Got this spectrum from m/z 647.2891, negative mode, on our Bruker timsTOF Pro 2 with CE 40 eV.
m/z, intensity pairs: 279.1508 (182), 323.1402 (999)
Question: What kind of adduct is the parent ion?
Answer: [2M-H]-
Question: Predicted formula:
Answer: C19H20N2O3
Question: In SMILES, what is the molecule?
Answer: O=C(O)c1cccc(C(=O)N2CCCC(Nc3ccccc3)C2)c1
